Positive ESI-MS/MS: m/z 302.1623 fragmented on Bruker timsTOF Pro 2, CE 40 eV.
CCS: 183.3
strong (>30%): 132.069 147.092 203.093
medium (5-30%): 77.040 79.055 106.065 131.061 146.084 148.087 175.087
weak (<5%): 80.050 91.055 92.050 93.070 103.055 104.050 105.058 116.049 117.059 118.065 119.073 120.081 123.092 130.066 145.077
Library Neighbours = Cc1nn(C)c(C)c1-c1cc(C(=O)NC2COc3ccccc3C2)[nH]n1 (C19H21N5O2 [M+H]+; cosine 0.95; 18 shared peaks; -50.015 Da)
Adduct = [M+H]+
Candidate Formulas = C15H19N5O2 (+3.8 ppm), C10H20ClN9 (+6.7 ppm), C10H17F2N9 (-8.2 ppm); 22 CHNOPSFCl formulas within 10 ppm
Formula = C15H19N5O2
Fragments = 203.093 C10H11N4O+, 148.087 C8H10N3+
Smiles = Cc1nn(C)c(C)c1-c1cc(C(=O)NC2C3COCC32)[nH]n1
